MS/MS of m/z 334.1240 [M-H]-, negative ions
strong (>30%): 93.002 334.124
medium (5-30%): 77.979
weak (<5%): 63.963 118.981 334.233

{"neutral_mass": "335.1304", "formula": "C16H21N3O3S", "smiles": "CC(C)(C)c1cc(NC(=O)CS(C)(=O)=O)n(-c2ccccc2)n1", "instrument": "Bruker timsTOF Pro 2", "collision_energy": "20/40/60 eV combined", "ccs": "186.1"}
